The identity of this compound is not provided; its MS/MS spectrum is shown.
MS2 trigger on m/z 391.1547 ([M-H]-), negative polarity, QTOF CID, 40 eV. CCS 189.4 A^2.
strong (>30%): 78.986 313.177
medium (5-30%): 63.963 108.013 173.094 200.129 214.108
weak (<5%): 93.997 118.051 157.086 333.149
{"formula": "C16H28N2O7S", "smiles": "CS(=O)(=O)N(CC(=O)O)CC1CN(C(=O)COC2CCCCC2)CCO1", "name": "2-[N-({4-[2-(cyclohexyloxy)acetyl]morpholin-2-yl}methyl)methanesulfonamido]acetic acid"}
